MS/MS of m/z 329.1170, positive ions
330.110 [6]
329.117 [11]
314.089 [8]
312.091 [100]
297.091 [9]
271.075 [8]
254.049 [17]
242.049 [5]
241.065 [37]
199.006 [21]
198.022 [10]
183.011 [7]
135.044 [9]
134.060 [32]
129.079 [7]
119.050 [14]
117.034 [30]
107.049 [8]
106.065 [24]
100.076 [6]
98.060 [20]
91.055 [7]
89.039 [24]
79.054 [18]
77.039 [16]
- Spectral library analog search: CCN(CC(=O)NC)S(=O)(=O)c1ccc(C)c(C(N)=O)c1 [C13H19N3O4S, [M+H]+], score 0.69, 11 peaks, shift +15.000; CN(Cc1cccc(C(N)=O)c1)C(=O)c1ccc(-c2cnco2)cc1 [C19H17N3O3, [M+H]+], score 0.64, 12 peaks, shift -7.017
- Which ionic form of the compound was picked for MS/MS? [M+H]+
- Monoisotopic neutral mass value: 328.1093
- Formulas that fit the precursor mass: C14H20N2O5S (+1.3 ppm), C17H17ClN4O (+1.9 ppm), C11H21FN2O6S (-2.2 ppm), C10H11F3N10 (-7.0 ppm), C10H13F5N6O (+8.0 ppm); 66 CHNOPSFCl formulas within 10 ppm
- Top-ranked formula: C14H20N2O5S
- Name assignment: 5-{[2-(methoxymethyl)morpholin-4-yl]sulfonyl}-2-methylbenzamide
- Deduced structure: COCC1CN(S(=O)(=O)c2ccc(C)c(C(N)=O)c2)CCO1
- Instrument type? Bruker timsTOF Pro 2
- CE: 20/40/60 eV combined
- CCS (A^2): 169.0
